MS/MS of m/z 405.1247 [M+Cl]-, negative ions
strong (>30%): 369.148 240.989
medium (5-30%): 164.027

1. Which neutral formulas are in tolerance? C10H21ClF2N10O (-0.9 ppm), C20H23ClN4O (-2.0 ppm), C12H25Cl2FN8 (-2.8 ppm), C10H26N8O3S2 (-4.4 ppm); 43 CHNOPSFCl formulas within 5 ppm
2. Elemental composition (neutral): C20H23ClN4O
3. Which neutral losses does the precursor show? ClH (hydrogen chloride) to 369.148
4. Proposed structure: CC(C)n1cc2c(n1)C(NC(=O)Cc1c[nH]c3cccc(Cl)c13)CCC2
5. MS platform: Orbitrap ID-X, MSn scans merged into one pseudo-MS2
6. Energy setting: merged NCE 15/20/40/60
